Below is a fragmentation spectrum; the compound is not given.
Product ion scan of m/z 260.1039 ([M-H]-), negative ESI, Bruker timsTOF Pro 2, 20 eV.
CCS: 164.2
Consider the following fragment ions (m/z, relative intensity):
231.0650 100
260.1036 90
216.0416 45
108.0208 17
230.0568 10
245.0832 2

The [M-H]- assignment implies a neutral mass of 260.1039 + 1.0073 = 261.1112 Da.
Mass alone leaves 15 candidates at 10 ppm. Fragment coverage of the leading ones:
C11H17F2N3S +0.2 ppm, 89%
C13H15N3O3 -0.6 ppm, 99%
C8H16ClN7O +2.6 ppm, 99%
C7H16N7O2P +3.3 ppm, 99%
C8H15F4N3O2 +4.4 ppm, 89%
Tied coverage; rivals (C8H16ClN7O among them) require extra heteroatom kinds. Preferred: C13H15N3O3, -0.6 ppm, RDBE 8.
With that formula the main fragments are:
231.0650 C11H9N3O3-, loss of C2H5
230.0568 C11H8N3O3-, loss of C2H6
216.0416 C10H6N3O3-, loss of C3H8
108.0208 C4H2N3O-, loss of C9H12O2
Substructure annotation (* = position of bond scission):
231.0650 *Oc1ccc(C(=O)Nc2cc[nH]n2)cc1OC
230.0568 *Oc1ccc(C(=O)Nc2cc[nH]n2)cc1OC
216.0416 *Oc1ccc(C(=O)Nc2cc[nH]n2)cc1O*
108.0208 *C(=O)Nc1cc[nH]n1
It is 4-ethoxy-3-methoxy-N-(1H-pyrazol-3-yl)benzamide, C13H15N3O3; SMILES string CCOc1ccc(C(=O)Nc2cc[nH]n2)cc1OC.
